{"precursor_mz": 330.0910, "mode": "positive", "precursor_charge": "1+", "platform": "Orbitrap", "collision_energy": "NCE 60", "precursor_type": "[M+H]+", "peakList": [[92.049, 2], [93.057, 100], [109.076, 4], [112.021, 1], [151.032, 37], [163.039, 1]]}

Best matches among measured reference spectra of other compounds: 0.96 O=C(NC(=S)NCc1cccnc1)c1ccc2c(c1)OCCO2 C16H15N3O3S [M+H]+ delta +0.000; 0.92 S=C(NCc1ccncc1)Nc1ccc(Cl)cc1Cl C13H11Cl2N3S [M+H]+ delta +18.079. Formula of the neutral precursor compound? C16H15N3O3S. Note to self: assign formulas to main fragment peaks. 151.032 C7H7N2S+, 109.076 C6H9N2+, 93.057 C6H7N+. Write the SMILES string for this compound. COC(=O)c1cccc(C(=O)NC(=S)NCc2cccnc2)c1. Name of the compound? methyl 3-{[(pyridin-3-ylmethyl)carbamothioyl]carbamoyl}benzoate.
